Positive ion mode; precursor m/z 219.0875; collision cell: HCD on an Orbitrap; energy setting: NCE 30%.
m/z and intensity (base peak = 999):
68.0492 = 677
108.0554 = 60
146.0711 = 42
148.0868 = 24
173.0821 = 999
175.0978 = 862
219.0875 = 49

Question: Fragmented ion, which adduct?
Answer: [M+H]+
Question: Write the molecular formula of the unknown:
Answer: C10H10N4O2
Question: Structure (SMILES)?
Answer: Cc1cnc(-c2ccn(C)n2)nc1C(=O)O
